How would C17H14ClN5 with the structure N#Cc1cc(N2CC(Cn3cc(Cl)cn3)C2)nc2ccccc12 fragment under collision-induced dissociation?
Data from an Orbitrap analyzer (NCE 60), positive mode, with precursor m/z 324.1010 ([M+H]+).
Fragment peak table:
115.0056 8
119.0602 2
133.0162 2
153.0446 5
155.0369 8
155.0602 3
171.0553 27
182.0713 100
206.0713 3
207.0791 5
222.1027 22
